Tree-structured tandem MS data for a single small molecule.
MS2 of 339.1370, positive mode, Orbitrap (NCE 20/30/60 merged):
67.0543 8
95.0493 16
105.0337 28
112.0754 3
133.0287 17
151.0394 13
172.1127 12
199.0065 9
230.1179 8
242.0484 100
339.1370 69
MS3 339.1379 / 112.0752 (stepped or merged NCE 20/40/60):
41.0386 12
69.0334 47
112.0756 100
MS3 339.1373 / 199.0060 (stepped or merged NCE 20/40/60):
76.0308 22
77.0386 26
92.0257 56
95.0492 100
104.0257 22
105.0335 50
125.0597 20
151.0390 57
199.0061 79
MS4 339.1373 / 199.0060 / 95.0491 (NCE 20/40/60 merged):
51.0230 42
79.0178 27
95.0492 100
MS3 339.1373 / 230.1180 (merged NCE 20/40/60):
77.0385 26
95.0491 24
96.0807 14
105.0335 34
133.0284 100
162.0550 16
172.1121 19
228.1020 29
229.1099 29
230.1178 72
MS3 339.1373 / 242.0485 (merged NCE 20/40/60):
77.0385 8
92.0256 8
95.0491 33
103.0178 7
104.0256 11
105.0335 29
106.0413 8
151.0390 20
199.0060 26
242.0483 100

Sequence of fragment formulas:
C16H23N2O4S+, minus C10H13NO3S gives C6H10NO+
C16H23N2O4S+, minus C8H16N2 gives C8H7O4S+, minus C2O3S gives C6H7O+
C16H23N2O4S+, minus C2H7NO2S gives C14H16NO2+
C16H23N2O4S+, minus C6H11N gives C10H12NO4S+
{"adduct": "[M+H]+", "formula": "C16H22N2O4S", "smiles": "C=C1CCN(C(=O)c2ccc(OC)c(S(=O)(=O)N(C)C)c2)CC1"}
